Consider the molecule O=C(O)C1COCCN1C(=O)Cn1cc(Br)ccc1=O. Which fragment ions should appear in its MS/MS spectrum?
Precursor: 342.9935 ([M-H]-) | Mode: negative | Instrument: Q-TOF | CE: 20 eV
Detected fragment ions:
strong (>30%): 78.918 [Br-] 185.956 [C6H5BrNO-] 229.946 299.003 [C11H12BrN2O3-]
medium (5-30%): 171.941 [C5H3BrNO-] 342.994 [C12H12BrN2O5-]
weak (<5%): 130.050 [C5H8NO3-]
CCS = 169.3
